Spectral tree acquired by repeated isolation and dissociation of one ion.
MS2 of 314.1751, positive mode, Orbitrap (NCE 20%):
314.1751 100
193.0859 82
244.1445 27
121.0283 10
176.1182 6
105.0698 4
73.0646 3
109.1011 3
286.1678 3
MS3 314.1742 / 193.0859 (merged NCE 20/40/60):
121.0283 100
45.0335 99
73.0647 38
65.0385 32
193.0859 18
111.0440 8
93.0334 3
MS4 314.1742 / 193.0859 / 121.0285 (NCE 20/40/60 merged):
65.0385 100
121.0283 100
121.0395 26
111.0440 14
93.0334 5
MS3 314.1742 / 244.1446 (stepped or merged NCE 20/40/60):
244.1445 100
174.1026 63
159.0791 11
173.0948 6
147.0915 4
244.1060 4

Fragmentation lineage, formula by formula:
C19H24NO3+, minus C8H11N gives C11H13O3+, minus C4H8O gives C7H5O2+
Q: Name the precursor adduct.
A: [M+H]+
Q: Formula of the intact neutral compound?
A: C19H23NO3
Q: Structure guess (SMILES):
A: CCOCCOc1ccc(C(=O)NCCc2ccccc2)cc1
